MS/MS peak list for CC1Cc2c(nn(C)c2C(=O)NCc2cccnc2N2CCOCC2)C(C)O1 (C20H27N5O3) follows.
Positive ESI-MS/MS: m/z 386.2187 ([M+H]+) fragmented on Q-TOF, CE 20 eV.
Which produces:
ProductMz | abundance
----- | -----
386.219 | 100
165.103 | 60
177.103 | 59
193.098 | 10
Collision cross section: 202.5
